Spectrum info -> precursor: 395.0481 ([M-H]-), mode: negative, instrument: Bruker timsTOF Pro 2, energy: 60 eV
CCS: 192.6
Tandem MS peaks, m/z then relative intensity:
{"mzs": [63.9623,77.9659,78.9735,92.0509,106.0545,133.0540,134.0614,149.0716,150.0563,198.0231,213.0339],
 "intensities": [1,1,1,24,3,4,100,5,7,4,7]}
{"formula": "C17H17ClN2O5S", "smiles": "CC(=O)Nc1ccc(S(=O)(=O)NC(Cc2ccc(Cl)cc2)C(=O)O)cc1", "name": "3-(4-chlorophenyl)-2-(4-acetamidobenzenesulfonamido)propanoic acid"}
